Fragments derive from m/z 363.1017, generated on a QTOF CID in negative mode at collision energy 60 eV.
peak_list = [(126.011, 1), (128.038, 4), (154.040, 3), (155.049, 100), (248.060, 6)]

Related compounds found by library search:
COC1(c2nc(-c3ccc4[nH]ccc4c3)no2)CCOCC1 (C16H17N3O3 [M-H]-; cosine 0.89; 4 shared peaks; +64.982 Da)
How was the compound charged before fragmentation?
[M-H]-
Formula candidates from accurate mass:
C20H17ClN4O (-0.3 ppm), C11H18F5N4O2P (+0.6 ppm), C10H23ClFN4O5P (+3.1 ppm), C15H17ClF4N4 (+3.3 ppm), C16H23Cl2FN2O2 (-8.5 ppm); 123 CHNOPSFCl formulas within 10 ppm
Suggest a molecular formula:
C20H17ClN4O
Label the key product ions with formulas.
248.060 C12H11ClN3O-, 154.040 C9H4N3-
Which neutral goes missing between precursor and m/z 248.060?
C8H5N
Total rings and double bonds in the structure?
14
Q: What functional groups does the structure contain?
aniline nitrogen; benzene ring; indole; pyrrolidine; aryl chloride
SMILES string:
[nH]1ccc2c(-c3noc(C4CCN(c5ccccc5Cl)C4)n3)cccc12
